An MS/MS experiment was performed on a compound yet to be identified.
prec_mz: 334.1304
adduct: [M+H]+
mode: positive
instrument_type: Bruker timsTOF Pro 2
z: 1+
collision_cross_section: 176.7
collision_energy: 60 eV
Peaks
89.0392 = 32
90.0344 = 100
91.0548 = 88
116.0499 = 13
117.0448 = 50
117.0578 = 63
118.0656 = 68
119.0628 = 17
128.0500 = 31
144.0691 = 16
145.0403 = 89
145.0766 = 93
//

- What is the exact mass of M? 333.1226
- Parent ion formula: C18H16N5O2+
- Assign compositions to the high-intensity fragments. 145.0766 C9H9N2+; 145.0403 C8H5N2O+; 144.0691 C9H8N2+; 128.0500 C9H6N+; 119.0628 C7H7N2+; 117.0448 C7H5N2+; 116.0499 C8H6N+; 91.0548 C7H7+
- Write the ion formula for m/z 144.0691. C9H8N2+
- Neutral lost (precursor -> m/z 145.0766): C9H7N3O2
- Diagnostic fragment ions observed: 91.0548 = benzyl/tropylium
- Neutral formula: C18H15N5O2
- Number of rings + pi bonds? 14
- Functional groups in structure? amide; benzene ring; pyrazole
- Which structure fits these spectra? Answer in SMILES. O=C(NCCc1ccc2[nH]ncc2c1)c1n[nH]c2ccccc2c1=O
